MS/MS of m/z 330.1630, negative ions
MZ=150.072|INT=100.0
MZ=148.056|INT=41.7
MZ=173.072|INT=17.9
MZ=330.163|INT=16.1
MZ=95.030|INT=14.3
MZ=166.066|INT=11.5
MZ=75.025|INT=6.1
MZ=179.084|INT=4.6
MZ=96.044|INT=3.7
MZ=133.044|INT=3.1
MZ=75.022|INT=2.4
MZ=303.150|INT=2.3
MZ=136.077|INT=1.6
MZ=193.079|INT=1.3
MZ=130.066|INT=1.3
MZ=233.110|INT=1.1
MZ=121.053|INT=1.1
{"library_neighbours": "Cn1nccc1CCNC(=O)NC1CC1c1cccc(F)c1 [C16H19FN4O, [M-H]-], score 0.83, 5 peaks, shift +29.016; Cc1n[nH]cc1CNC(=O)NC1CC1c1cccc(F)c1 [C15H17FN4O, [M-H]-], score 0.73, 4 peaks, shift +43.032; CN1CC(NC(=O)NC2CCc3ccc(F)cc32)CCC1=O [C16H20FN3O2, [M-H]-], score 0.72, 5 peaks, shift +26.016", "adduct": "[M-H]-", "formula": "C18H22FN3O2", "smiles": "n1oc(C)c(C(CC)NC(=O)NC2CC2c2cccc(F)c2)c1C", "instrument": "Bruker timsTOF Pro 2", "collision_energy": "stepped 20/40/60 eV", "ccs": "179.2"}
